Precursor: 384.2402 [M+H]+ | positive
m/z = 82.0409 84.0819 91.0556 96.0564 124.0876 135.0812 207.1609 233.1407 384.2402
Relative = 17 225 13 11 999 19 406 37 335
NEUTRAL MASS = 383.2321
FORMULA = C21H29N5O2
RDBE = 10
SMILES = CCOc1ccccc1CNC(=O)N1CCCCC1c1nnc2n1CCCC2
INSTRUMENT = Bruker timsTOF Pro 2
COLLISION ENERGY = 20/40/60 eV combined
CCS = 189.6
